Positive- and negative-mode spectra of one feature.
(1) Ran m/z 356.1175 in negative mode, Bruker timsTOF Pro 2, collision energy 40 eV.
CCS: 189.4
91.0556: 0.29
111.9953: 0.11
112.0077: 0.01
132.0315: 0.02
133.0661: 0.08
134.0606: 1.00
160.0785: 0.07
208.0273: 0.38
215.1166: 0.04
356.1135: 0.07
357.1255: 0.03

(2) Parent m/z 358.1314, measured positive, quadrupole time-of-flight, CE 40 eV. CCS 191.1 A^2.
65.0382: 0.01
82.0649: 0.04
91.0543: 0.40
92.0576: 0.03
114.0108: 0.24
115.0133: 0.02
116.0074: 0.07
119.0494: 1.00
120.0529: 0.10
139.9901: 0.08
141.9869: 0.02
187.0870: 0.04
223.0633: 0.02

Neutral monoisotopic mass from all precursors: 357.1248 from 356.1175 as [M-H]-; 357.1241 from 358.1314 as [M+H]+.
{"formula": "C19H20ClN3O2", "fragments": "from the [M+H]+ precursor, 139.9901 C6H3ClNO+; 119.0494 C8H7O+; 114.0108 C5H5ClN+; 91.0543 C7H7+; 82.0649 C5H8N+", "smiles": "Cc1ccccc1C(=O)NC1CCN(C(=O)c2ccncc2Cl)CC1"}
